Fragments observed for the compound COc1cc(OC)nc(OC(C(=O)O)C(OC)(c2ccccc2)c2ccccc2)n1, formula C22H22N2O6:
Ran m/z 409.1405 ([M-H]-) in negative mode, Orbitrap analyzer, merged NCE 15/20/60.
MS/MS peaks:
41.9982|63,
65.0141|22,
65.9981|307,
75.0085|169,
79.0298|34,
80.0140|59,
93.0090|27,
123.0196|32,
124.0275|50,
155.0460|254,
165.0706|27,
167.0862|47,
195.0811|999,
243.0918|37,
303.1131|48,
319.1078|45,
333.1232|642
